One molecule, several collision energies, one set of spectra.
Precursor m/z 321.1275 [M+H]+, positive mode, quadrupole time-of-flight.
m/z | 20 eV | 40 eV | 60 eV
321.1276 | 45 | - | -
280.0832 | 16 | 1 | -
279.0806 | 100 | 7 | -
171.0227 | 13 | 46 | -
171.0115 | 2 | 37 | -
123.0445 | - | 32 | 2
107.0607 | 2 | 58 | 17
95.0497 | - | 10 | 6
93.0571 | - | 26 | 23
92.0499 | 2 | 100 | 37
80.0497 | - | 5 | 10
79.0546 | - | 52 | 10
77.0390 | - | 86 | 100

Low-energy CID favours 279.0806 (C13H15N2O3S+), whereas high-energy CID favours 77.0390 (C6H5+).
1. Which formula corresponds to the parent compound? C16H20N2O3S
2. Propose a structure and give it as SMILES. COc1ccccc1S(=O)(=O)N(Cc1ccccn1)C(C)C
3. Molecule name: 2-methoxy-N-(propan-2-yl)-N-[(pyridin-2-yl)methyl]benzene-1-sulfonamide
